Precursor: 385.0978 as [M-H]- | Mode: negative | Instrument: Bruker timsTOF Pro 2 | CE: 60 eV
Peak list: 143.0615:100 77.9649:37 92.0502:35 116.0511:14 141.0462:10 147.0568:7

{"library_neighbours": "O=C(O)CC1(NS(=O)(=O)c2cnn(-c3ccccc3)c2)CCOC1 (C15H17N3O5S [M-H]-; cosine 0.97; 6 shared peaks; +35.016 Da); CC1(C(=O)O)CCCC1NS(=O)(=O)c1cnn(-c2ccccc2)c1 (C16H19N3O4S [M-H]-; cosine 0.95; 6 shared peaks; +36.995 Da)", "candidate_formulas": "C18H18N4O4S (+0.5 ppm), C21H17F3N2S (-3.6 ppm), C22H20ClFO3 (-8.9 ppm); 161 CHNOPSFCl formulas within 10 ppm", "formula": "C18H18N4O4S", "fragments": "143.0615 C9H7N2-; 141.0462 C9H5N2-; 116.0511 C8H6N-; 92.0502 C6H6N-; 77.9649 NO2S-", "groups": "carboxylic acid, sulfonamide, benzene ring, pyridine, pyrazole", "name": "3-(1-phenyl-1H-pyrazole-4-sulfonamido)-2-[(pyridin-2-yl)methyl]propanoic acid", "smiles": "O=C(O)C(CNS(=O)(=O)c1cnn(-c2ccccc2)c1)Cc1ccccn1"}
